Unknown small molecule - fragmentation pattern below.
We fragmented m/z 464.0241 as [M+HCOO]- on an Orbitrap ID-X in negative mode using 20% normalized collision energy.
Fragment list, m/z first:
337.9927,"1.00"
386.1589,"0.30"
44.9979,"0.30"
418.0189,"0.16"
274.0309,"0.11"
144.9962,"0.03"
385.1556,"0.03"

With [M+HCOO]- as the ion type, we get M = 464.0241 - 44.9982 = 419.0259.
Accurate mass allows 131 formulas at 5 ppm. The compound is C16H18ClNO6S2 (-1.2 ppm, 8 rings plus double bonds).
Interpreting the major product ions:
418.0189 C16H17ClNO6S2-, loss of formic acid from the adduct (CH2O2)
337.9927 C11H13ClNO5S2-, loss of C6H6O3
274.0309 C11H13ClNO3S-, loss of C6H6O5S
Explained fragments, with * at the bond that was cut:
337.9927 *S(=O)(=O)C1CCN(S(=O)(=O)c2ccc(OC)c(Cl)c2)C1
274.0309 *C1CCN(S(=O)(=O)c2ccc(OC)c(Cl)c2)C1
Conclusion: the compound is COc1ccc(S(=O)(=O)N2CCC(S(=O)(=O)Cc3ccco3)C2)cc1Cl, formula C16H18ClNO6S2.
